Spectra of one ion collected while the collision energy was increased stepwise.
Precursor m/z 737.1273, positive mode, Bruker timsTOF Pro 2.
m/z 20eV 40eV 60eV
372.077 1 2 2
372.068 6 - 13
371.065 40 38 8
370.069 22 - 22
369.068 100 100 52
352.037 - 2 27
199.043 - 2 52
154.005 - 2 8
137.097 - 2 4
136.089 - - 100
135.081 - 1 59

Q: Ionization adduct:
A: [2M+H]+
Q: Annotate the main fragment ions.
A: 199.043 C9H11O3S+; 135.081 C9H11O+
Q: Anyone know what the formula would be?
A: C16H17ClN2O4S
Q: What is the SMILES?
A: Cc1cc(OC)c(C)cc1S(=O)(=O)Nc1ccc(C(N)=O)c(Cl)c1
